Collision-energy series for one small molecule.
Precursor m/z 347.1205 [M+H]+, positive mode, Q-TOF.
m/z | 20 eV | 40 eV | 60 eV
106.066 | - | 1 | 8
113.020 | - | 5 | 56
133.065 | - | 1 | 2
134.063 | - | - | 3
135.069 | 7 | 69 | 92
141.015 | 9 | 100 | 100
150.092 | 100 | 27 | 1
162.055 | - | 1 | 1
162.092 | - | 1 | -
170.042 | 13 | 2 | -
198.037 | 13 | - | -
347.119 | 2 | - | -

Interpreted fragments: 198.037 C9H6F2NO2+, 170.042 C8H6F2NO+, 141.015 C7H3F2O+, 113.020 C6H3F2+. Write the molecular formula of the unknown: C18H16F2N2O3. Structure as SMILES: c1c(C(=O)NCC(=O)N(C)c2ccc3c(c2)CCO3)ccc(F)c1F. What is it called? 2-[(3,4-difluorophenyl)formamido]-N-(2,3-dihydro-1-benzofuran-5-yl)-N-methylacetamide.
